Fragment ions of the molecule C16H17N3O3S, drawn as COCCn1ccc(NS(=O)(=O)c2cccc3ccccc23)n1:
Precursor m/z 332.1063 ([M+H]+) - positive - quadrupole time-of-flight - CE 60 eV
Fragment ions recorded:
strong (>30%): 96.056 [C4H6N3+] 127.055 [C10H7+]
medium (5-30%): 108.056 [C5H6N3+] 83.048 81.045 [C4H5N2+] 115.054 79.029 [C4H3N2+] 220.087
CCS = 172.4
